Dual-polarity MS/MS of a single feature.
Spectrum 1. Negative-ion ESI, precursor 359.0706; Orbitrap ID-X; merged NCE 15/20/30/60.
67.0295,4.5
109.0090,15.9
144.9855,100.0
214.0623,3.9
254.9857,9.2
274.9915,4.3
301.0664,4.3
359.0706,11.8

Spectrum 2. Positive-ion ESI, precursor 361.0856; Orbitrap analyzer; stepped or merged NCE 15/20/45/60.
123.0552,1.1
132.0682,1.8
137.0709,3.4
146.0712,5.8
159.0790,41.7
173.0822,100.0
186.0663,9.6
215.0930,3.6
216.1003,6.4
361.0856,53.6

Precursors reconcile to 360.0779 from 359.0706 as [M-H]-, 360.0783 from 361.0856 as [M+H]+.
{"formula": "C17H14ClFN4O2", "fragments": "from the [M+H]+ precursor, 216.1003 C11H12N4O+; 186.0663 C10H8N3O+; 173.0822 C9H9N4+; 159.0790 C9H9N3+; 146.0712 C8H8N3+", "smiles": "C(Oc1ccc(F)cc1Cl)C(=O)NCc1ccc(-n2ccnc2)nc1"}
